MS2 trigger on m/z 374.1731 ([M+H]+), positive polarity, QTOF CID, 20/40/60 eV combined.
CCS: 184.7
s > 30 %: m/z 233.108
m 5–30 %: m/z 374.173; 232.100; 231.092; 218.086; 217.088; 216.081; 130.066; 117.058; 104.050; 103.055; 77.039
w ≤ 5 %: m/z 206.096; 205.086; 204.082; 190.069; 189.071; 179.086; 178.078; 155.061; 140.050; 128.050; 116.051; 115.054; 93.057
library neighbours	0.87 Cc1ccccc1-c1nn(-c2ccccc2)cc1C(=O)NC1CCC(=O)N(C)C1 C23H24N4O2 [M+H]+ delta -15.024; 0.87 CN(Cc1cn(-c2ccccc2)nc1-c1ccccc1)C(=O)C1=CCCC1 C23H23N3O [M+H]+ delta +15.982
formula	C20H19N7O
fragments	233.108 C16H13N2+; 232.100 C16H12N2+; 231.092 C16H11N2+; 218.086 C15H10N2+; 217.088 C16H11N+; 216.081 C16H10N+; 77.039 C6H5+
diagnostic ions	77.039 = phenyl
smiles	CN(Cc1cn(-c2ccccc2)nc1-c1ccccc1)C(=O)Cn1cnnn1
